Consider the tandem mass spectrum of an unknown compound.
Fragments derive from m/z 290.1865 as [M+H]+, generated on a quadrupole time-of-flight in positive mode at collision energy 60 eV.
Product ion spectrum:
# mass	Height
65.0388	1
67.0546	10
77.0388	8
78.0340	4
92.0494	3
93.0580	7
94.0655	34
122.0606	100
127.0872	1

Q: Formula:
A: C16H23N3O2
Q: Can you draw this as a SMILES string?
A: O=C(NC1CCN(C(=O)c2ccc(C)n2C)CC1)C1CC1
